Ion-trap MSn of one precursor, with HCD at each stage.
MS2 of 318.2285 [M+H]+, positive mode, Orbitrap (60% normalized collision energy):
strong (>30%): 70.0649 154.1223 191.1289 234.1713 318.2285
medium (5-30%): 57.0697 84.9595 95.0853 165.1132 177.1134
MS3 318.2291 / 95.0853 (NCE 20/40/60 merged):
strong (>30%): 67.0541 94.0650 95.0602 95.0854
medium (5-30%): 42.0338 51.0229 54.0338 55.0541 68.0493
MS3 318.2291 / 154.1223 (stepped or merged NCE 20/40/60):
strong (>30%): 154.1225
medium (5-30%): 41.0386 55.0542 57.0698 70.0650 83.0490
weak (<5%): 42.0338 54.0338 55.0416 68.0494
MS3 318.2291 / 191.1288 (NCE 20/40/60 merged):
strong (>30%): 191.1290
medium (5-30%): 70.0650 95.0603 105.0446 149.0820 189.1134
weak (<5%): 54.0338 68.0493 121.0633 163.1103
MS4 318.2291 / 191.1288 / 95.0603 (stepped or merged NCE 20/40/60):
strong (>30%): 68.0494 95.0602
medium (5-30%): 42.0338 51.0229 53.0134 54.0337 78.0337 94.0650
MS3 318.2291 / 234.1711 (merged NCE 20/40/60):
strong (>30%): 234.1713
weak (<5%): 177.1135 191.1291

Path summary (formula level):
C17H28N5O+, minus C8H12N4 gives C9H16NO+
C17H28N5O+, minus C7H13NO gives C10H15N4+, minus C5H8N2 gives C5H7N2+
C17H28N5O+, minus C5H8O gives C12H20N5+
FORMULA	C17H27N5O
SMILES	CCCCC(=O)N1CCN(c2cnnc(N3CCCC3)c2)CC1
